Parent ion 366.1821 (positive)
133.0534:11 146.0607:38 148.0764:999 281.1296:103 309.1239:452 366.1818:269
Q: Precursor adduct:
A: [M+H]+
Q: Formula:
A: C21H23N3O3
Q: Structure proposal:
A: O=C(CN1CCOc2ccccc21)NCc1cccc(C(=O)NC2CC2)c1
Q: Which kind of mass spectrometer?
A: Bruker timsTOF Pro 2
Q: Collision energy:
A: 20 eV
Q: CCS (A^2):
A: 187.5
